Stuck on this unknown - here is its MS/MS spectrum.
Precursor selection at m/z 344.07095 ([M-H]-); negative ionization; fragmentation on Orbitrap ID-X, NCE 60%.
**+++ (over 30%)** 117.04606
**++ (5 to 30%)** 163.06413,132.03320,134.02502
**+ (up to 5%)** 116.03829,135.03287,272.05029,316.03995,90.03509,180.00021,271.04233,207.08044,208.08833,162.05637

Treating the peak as [M-H]- leaves a neutral of 344.07095 + 1.0073 = 345.0782 Da.
48 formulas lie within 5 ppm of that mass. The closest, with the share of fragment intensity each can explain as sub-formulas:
C16H15N3O4S -0.3 ppm, 100%
C14H9F2N7O2 -1.0 ppm, 97%
C11H16ClN7O2S +2.2 ppm, 98%
C10H16N7O3PS +2.7 ppm, 100%
C11H15F4N3O3S +3.5 ppm, 98%
Equal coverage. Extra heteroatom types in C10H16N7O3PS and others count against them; C16H15N3O4S stands (-0.3 ppm, RDBE 11).
Can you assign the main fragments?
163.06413 C9H9NO2-, loss of C7H5N2O2S
135.03287 C7H5NO2-, loss of C9H9N2O2S
134.02502 C7H4NO2-, loss of C9H10N2O2S
117.04606 C7H5N2-, loss of C9H9NO4S
116.03829 C7H4N2-, loss of C9H10NO4S
Which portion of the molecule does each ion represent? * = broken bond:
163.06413 *Nc1ccc(C(=O)OCC)cc1
135.03287 *Nc1ccc(C(=O)O*)cc1
134.02502 *Nc1ccc(C(=O)O*)cc1
117.04606 *c1c[nH]c2ncccc12
Structure: CCOC(=O)c1ccc(NS(=O)(=O)c2c[nH]c3ncccc23)cc1 (C16H15N3O4S).
